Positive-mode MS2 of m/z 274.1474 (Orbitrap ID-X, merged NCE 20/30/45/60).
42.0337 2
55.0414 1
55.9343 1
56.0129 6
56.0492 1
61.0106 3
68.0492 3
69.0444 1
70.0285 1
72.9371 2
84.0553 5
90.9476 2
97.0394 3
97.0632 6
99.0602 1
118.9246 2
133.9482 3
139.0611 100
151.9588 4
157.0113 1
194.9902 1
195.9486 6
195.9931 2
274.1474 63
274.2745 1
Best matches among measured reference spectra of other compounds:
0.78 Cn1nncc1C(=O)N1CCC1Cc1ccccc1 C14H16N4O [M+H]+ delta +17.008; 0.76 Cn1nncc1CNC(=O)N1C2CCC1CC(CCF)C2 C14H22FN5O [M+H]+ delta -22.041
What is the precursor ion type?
[M+H]+
Theoretical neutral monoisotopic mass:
273.1401
Which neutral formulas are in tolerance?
C11H17F2N5O (0.0 ppm), C13H23NO3S (+0.9 ppm), C14H16FN5 (+4.2 ppm); 6 CHNOPSFCl formulas within 5 ppm
Give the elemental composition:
C11H17F2N5O
Enter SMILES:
Cn1nncc1CNC(=O)NC1CCC(F)(F)CC1
Library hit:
1-(4,4-difluorocyclohexyl)-3-[(1-methyl-1H-1,2,3-triazol-5-yl)methyl]urea
